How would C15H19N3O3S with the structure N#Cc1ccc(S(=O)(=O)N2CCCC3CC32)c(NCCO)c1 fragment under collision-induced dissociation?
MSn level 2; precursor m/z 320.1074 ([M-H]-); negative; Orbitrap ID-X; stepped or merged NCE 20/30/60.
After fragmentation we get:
{63.9621, 25.8} {64.9699, 4.7} {102.0348, 24.1} {116.0503, 6.5} {117.0458, 6.6} {131.0614, 12.1} {132.0330, 4.9} {141.0458, 6.0} {148.0102, 8.8} {149.0180, 6.1} {159.0024, 18.3} {159.0561, 4.9} {160.0432, 10.5} {161.0714, 27.4} {165.9963, 5.9} {195.0227, 7.7} {197.1077, 4.7} {225.0333, 10.2} {276.0805, 4.1} {320.1071, 100.0}
